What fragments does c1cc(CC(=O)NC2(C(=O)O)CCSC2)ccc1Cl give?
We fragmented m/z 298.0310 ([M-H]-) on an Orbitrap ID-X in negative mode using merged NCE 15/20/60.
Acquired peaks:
+++ [>30%]: 298.031 [C13H13ClNO3S-] 208.053 [C11H11ClNO-] 146.028 [C5H8NO2S-] 125.016 [C7H6Cl-] | ++ [5-30%]: 254.041 [C12H13ClNOS-] 150.995 [C8H4ClO-] 102.038 [C4H8NS-] 56.050 [C3H6N-]
